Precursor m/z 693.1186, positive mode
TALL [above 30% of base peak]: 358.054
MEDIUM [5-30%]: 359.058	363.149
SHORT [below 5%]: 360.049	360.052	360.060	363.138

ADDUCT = [2M+Na]+
NEUTRAL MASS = 335.0650
FORMULA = C16H17NO3S2
FRAGMENTS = 358.054 C16H17NNaO3S2+
INSTRUMENT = Bruker timsTOF Pro 2
COLLISION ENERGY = stepped 20/40/60 eV
CCS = 249.4
